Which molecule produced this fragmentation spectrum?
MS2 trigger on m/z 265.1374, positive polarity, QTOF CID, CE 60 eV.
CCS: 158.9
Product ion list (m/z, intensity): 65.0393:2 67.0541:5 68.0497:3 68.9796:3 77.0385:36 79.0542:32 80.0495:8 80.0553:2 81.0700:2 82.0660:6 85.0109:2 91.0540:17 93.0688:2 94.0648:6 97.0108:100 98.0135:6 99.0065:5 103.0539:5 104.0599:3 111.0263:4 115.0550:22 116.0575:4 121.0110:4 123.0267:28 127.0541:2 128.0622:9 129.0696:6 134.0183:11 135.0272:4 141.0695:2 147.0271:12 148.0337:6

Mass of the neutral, [M+H]+ basis: 265.1374 - 1.0073 = 264.1301 Da
Elemental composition C14H20N2OS (+1.9 ppm, RDBE 6), picked from 16 formulas within 10 ppm.
Given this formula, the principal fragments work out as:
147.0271 C9H7S+, loss of C5H14N2O
123.0267 C7H7S+, loss of C7H14N2O
91.0540 C7H7+, loss of C7H14N2OS
79.0542 C6H7+, loss of C8H14N2OS
77.0385 C6H5+, loss of C8H16N2OS
Substructure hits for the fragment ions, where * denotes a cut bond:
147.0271 *CCC(*)C=Cc1cccs1
123.0267 *C(*)C=Cc1cccs1
Structure: NC(=O)CN1CCCCCC1C=Cc1cccs1 (C14H20N2OS).
